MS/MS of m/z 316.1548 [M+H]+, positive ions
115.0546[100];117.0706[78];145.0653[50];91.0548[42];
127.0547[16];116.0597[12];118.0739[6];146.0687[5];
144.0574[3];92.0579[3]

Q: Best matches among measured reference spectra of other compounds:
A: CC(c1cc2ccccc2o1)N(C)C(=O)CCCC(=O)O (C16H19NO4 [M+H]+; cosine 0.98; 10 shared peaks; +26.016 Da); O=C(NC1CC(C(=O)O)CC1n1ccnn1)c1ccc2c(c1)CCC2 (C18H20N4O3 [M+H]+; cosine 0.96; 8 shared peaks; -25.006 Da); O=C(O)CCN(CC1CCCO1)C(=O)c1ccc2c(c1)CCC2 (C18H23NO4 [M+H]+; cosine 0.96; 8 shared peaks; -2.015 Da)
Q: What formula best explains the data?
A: C18H21NO4
Q: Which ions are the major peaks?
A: 145.0653 C10H9O+; 127.0547 C10H7+; 117.0706 C9H9+; 115.0546 C9H7+; 91.0548 C7H7+
Q: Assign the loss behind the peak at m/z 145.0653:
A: C8H13NO3
Q: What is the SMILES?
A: CC(NC(=O)CC1(C(=O)O)CCCC1)c1cc2ccccc2o1
Q: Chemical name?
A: 1-({[1-(1-benzofuran-2-yl)ethyl]carbamoyl}methyl)cyclopentane-1-carboxylic acid
Q: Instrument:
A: Bruker timsTOF Pro 2
Q: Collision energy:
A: 60 eV
Q: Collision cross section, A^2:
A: 175.9
